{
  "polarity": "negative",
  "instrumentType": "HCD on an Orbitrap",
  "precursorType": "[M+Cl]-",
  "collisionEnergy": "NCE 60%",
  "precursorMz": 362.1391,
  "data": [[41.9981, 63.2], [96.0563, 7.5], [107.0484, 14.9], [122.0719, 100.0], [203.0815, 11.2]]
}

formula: C17H21N5O2
fragments: 122.0719 C6H8N3-; 107.0484 C5H5N3-; 96.0563 C4H6N3-; 41.9981 CNO-
diagnostic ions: 41.9981 = cyanate
smiles: CCc1nc(C(C)NC(=O)c2ccc3c(c2)CCN3C(C)=O)n[nH]1
